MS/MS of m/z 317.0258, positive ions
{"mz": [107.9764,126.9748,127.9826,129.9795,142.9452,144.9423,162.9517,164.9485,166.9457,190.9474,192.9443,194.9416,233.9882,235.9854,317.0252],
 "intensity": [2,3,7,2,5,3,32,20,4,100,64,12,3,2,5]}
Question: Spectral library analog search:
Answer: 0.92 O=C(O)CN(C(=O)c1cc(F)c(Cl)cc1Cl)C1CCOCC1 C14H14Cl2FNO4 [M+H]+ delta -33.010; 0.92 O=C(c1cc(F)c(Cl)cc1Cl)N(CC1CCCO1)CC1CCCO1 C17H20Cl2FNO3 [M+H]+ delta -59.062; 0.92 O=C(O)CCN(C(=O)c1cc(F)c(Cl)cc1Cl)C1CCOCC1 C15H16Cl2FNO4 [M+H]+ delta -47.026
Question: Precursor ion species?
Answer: [M+H]+
Question: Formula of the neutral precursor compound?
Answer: C13H11Cl2FN2O2
Question: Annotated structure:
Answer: C(c1cc(C)on1)N(C)C(=O)c1cc(F)c(Cl)cc1Cl
Question: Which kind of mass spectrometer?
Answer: Bruker timsTOF Pro 2
Question: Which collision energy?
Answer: 20/40/60 eV combined
Question: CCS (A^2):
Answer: 164.5
